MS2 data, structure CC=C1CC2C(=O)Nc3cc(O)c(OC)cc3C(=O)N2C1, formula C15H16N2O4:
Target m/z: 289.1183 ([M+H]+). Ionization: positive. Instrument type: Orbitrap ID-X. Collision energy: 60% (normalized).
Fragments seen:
5 to 30%:
166.0504
over 30%:
106.0289,138.0553,134.0239,194.0453,94.0652,96.0809,152.0345
